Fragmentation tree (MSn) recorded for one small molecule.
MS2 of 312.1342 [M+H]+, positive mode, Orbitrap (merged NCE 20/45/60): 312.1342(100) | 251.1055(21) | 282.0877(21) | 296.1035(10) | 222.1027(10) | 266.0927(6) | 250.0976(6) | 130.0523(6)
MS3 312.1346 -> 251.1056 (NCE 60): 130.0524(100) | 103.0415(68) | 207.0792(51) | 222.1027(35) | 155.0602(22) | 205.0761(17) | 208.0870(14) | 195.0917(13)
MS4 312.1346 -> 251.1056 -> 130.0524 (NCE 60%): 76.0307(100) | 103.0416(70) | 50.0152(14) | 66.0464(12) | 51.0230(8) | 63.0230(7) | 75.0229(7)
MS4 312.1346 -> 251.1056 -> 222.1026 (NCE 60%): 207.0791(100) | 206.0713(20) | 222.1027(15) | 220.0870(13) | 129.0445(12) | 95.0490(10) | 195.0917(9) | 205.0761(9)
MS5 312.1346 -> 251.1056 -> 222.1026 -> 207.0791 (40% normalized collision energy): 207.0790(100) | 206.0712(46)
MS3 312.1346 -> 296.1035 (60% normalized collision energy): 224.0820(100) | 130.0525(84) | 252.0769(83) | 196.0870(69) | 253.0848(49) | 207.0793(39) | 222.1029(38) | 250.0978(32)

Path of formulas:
C17H18N3O3+ -(CH4)-> C16H14N3O3+
What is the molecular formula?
C17H17N3O3
What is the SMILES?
COc1cc(Nc2ncnc3ccccc23)cc(OC)c1OC
Identified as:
3,4,5-trimethoxy-N-[(4E)-quinazolin-4(1H)-ylidene]aniline
